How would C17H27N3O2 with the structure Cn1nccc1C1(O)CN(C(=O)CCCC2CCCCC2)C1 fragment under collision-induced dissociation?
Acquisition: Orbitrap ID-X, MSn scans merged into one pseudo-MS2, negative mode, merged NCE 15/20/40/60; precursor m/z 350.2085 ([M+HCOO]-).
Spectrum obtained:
m/e,Relative %
44.9977,100
54.0348,6
81.0458,6
123.0563,9
304.2027,3
